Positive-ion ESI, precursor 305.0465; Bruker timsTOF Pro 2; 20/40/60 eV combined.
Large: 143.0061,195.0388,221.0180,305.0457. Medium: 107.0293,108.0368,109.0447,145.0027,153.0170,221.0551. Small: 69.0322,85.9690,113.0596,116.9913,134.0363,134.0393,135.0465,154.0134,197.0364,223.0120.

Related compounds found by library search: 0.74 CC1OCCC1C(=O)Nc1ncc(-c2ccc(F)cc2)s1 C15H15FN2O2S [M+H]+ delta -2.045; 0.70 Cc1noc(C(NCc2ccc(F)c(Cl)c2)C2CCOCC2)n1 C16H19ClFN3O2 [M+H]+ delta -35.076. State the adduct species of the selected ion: [M+Na]+. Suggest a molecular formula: C13H12ClFN2O2. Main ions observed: 143.0061 C7H5ClF+; 109.0447 C7H6F+; 108.0368 C7H5F+; 107.0293 C7H4F+. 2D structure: Clc1cccc(F)c1CN(C)C(=O)c1cc(C)on1.
